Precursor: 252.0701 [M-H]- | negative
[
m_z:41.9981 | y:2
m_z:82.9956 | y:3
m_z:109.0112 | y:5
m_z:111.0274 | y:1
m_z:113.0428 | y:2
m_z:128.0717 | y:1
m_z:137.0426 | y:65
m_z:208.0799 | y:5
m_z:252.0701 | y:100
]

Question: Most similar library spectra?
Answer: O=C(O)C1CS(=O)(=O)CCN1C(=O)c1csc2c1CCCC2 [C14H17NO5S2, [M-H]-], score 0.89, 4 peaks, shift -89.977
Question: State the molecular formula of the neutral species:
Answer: C12H15NO3S
Question: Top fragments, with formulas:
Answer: 208.0799 C11H14NOS-, 137.0426 C8H9S-, 109.0112 C6H5S-
Question: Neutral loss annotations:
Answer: CO2 (carbon dioxide) to 208.0799
Question: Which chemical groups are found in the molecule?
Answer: carboxylic acid; amide; thiophene
Question: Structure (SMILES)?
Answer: CC(NC(=O)c1csc2c1CCCC2)C(=O)O
Question: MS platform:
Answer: Orbitrap ID-X
Question: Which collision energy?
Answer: stepped or merged NCE 20/30/45/60
